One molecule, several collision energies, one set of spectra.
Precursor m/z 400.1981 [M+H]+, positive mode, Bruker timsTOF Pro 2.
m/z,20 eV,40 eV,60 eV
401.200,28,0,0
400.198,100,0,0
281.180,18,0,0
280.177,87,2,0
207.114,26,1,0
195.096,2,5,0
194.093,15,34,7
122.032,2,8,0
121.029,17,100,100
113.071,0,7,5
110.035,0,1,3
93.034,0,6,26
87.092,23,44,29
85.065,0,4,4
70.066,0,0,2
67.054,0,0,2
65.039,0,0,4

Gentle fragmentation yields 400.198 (C20H26N5O4+) as the main ion, while stronger fragmentation makes 121.029 (C7H5O2+) the main ion.
{"formula": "C20H25N5O4", "smiles": "O=C(Nc1cnn(CC2CCCO2)c1)N1CCN(C(=O)c2ccc(O)cc2)CC1"}
